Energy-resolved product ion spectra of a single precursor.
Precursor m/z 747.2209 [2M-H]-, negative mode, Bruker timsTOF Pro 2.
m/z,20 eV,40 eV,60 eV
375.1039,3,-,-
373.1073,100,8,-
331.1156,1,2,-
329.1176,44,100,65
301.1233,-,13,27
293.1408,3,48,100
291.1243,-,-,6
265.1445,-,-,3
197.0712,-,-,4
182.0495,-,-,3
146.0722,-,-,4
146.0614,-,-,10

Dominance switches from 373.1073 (C18H18ClN4O3-) to 293.1408 (C17H17N4O-) across the collision energy range.
Fragments	373.1073 C18H18ClN4O3-; 329.1176 C17H18ClN4O-; 293.1408 C17H17N4O-
Formula	C18H19ClN4O3
Smiles	CC(C(=O)O)c1cccc(NC(=O)c2nc(N3CCCC3)ncc2Cl)c1
